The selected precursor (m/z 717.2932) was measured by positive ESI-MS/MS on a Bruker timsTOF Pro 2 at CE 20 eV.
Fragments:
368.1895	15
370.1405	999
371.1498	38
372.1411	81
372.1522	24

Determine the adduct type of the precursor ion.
[2M+Na]+
Empirical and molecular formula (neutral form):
C17H22ClN5O
